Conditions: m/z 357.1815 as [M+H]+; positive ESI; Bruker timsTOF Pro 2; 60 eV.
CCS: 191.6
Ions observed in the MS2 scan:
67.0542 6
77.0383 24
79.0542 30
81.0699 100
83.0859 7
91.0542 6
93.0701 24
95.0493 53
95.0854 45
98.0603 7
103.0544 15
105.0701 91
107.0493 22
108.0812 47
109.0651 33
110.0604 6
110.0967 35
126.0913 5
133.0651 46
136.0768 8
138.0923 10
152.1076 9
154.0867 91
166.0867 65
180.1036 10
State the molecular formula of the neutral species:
C20H24N2O4
Give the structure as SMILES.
O=C(CCN1C(=O)C2CCCCC2C1=O)NC1COc2ccccc2C1
What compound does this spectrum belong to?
N-(3,4-dihydro-2H-1-benzopyran-3-yl)-3-(1,3-dioxo-octahydro-1H-isoindol-2-yl)propanamide
